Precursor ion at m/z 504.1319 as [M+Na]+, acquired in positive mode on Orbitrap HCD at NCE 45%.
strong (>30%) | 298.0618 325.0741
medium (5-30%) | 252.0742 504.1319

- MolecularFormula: C23H23N5O5S
- Product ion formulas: 298.0618 C13H13N3NaO2S+; 252.0742 C12H11N3NaO2+
- What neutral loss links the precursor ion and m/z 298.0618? C10H10N2O3
- Substructures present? amide; methoxy; thioether; benzene ring; pyrazole
- Resolved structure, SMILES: COc1ccc(-c2nnc(SCC(=O)Nc3c(C)n(C)n(-c4ccccc4)c3=O)o2)cc1OC
